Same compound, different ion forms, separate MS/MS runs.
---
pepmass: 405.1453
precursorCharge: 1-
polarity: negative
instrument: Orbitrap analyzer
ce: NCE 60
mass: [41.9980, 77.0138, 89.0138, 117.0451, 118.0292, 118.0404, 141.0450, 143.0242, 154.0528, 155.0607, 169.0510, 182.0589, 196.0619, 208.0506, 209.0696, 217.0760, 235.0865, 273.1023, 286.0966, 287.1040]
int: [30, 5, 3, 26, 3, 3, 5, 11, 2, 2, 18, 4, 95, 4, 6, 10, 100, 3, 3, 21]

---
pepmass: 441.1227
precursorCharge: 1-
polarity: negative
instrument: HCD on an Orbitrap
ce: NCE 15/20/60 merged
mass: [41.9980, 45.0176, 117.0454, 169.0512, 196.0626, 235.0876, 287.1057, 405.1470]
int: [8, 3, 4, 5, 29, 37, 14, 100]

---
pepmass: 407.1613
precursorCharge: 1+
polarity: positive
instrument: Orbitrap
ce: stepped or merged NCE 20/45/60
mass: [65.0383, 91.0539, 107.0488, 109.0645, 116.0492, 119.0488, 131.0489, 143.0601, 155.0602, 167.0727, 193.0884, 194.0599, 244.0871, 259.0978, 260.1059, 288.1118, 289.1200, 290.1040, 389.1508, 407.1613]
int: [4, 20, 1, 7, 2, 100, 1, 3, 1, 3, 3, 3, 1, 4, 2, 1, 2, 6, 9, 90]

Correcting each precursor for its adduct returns 406.1526 from 405.1453 as [M-H]-; 406.1533 from 441.1227 as [M+Cl]-; 406.1540 from 407.1613 as [M+H]+.
Formula: C24H18N6O
Fragments: from the [M+H]+ precursor, 389.1508 C24H17N6+, 119.0488 C8H7O+, 91.0539 C7H7+
Smiles: Cc1ccccc1C(=O)Nc1ccc(-c2ccc3nnc(-c4ccccn4)n3n2)cc1
